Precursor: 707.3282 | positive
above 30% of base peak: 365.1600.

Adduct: [2M+Na]+
Formula: C18H22N4O3
Instrument: Bruker timsTOF Pro 2
Collision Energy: 20 eV
Ccs: 252.9
